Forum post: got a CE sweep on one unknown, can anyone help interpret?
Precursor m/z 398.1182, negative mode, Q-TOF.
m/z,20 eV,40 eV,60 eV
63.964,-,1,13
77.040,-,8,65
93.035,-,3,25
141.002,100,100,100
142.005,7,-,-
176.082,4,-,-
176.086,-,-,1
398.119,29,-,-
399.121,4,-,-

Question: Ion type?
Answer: [M-H]-
Question: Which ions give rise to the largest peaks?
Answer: 141.002 C6H5O2S-, 93.035 C6H5O-, 77.040 C6H5-, 63.964 O2S-
Question: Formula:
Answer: C20H21N3O4S
Question: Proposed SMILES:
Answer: O=C(c1ccc(CS(=O)(=O)c2ccccc2)o1)N1CCCCC1c1ncc[nH]1
Question: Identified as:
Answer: 1-{5-[(benzenesulfonyl)methyl]furan-2-carbonyl}-2-(1H-imidazol-2-yl)piperidine
